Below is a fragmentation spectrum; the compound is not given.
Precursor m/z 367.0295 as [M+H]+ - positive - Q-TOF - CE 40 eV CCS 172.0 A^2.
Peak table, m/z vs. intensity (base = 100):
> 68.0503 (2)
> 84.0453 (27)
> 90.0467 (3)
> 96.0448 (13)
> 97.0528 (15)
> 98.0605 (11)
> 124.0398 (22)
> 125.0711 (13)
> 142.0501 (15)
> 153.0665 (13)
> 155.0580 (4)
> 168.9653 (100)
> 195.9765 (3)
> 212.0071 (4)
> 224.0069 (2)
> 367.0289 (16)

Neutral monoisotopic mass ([M+H]+): 367.0295 - 1.0073 = 366.0222 Da
The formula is C15H15BrN2O4 (+1.9 ppm, RDBE 9).
Diagnostic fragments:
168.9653 C7H6Br+, loss of C8H10N2O4
124.0398 C6H6NO2+, loss of C9H10BrNO2
97.0528 C5H7NO+, loss of C10H9BrNO3
96.0448 C5H6NO+, loss of C10H10BrNO3
84.0453 C4H6NO+, loss of C11H10BrNO3
Product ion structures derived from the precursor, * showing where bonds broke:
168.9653 *Cc1cccc(Br)c1
124.0398 *C(=O)c1oc(C)nc1C
97.0528 *c1oc(C)nc1C
96.0448 *c1oc(C)nc1C
Formula C15H15BrN2O4 - structure c1cc(Br)cc(CN(CC(=O)O)C(=O)c2oc(C)nc2C)c1.
